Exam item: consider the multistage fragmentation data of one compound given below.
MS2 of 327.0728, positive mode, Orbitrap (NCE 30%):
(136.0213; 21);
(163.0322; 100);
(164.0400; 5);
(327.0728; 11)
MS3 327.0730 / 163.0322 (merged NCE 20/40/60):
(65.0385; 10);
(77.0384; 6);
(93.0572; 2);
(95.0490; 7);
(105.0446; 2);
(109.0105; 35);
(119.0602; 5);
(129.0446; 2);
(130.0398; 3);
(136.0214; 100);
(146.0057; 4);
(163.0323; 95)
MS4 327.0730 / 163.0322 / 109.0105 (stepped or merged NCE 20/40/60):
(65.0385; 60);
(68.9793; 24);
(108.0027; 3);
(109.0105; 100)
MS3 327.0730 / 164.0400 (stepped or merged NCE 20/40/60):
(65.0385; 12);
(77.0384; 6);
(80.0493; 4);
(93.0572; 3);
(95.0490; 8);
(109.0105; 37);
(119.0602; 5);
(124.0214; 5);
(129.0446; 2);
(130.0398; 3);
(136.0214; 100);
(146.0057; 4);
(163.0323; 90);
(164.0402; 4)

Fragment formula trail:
C16H15N4S2+, minus C8H8N2S gives C8H7N2S+, minus C2H2N2 gives C6H5S+
C16H15N4S2+, minus C8H7N2S gives C8H8N2S+
Adduct	[M+H]+
Formula	C16H14N4S2
Smiles	c1ccc2c(c1)N=C(NNC1=Nc3ccccc3SC1)CS2
